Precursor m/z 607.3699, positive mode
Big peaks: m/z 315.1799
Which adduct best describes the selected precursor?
[2M+Na]+
What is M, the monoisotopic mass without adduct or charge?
292.1899
Identify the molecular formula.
C15H24N4O2
For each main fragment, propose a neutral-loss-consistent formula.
315.1799 C15H24N4NaO2+
Instrument:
Bruker timsTOF Pro 2
CE:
20 eV
CCS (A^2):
253.1
